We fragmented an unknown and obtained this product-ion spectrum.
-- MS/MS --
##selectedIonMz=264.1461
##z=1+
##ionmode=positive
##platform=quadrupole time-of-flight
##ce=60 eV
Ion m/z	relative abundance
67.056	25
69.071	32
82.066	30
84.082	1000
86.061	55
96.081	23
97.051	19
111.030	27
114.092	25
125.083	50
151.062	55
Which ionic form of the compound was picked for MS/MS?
[M+H]+
Neutral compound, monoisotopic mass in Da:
263.1382
Give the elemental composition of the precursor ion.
C12H18N5O2+
Annotate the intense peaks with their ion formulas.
151.062 C6H7N4O+; 125.083 C5H9N4+; 86.061 C4H8NO+; 84.082 C5H10N+; 82.066 C5H8N+; 69.071 C5H9+
What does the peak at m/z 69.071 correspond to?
C5H9+
Anyone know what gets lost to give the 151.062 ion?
C6H11NO
Any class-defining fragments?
84.082 = tetrahydropyridinium (piperidine type)
Provide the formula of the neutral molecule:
C12H17N5O2
RDBE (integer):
7
List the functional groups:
amide; lactam
SMILES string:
CC1(C(=O)Nc2nncn2C2CC2)CCCNC1=O
